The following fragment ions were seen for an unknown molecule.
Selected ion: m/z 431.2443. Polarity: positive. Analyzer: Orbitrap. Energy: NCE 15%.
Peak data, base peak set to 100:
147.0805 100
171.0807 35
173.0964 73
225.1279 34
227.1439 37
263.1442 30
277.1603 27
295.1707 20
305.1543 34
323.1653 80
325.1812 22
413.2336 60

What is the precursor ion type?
[M+H]+
State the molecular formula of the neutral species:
C25H34O6
Assigned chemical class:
Steroids and steroid derivatives / Hydroxysteroids
What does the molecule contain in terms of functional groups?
ketone, alcohol, steroid-type tetracycle
Please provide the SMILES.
CCCC1OC2CC3C4CCC5=CC(=O)C=CC5(C)C4C(O)CC3(C)C2(C(=O)CO)O1
Compound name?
budesonide
